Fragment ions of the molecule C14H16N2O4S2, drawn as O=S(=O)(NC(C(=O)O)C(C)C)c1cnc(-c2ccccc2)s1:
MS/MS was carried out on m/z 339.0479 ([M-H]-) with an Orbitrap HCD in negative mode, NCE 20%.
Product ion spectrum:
peak_mz	Abund
64.9698	5
160.0222	100
204.0121	2
223.9841	45
238.9951	64
339.0477	99
